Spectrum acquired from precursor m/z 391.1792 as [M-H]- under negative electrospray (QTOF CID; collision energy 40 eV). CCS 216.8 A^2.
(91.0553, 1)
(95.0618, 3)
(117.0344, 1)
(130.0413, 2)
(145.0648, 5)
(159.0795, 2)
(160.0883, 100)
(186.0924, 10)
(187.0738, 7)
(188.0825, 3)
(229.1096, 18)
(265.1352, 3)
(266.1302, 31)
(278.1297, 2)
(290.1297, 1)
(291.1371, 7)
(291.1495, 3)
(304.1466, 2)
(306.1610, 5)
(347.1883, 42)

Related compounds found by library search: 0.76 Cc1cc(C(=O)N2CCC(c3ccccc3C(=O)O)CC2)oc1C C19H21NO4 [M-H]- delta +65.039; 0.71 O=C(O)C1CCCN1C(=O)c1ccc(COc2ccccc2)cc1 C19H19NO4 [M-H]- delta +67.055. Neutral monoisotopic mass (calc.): 392.1848. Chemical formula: C22H24N4O3. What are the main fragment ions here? 347.1883 C21H23N4O-; 229.1096 C12H13N4O-; 186.0924 C12H12NO-; 160.0883 C9H10N3-; 145.0648 C10H9O-. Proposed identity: 4-phenyl-1-{2,5,7-trimethylpyrazolo[1,5-a]pyrimidine-3-carbonyl}piperidine-4-carboxylic acid. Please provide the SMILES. Cc1cc(C)n2nc(C)c(C(=O)N3CCC(C(=O)O)(c4ccccc4)CC3)c2n1.
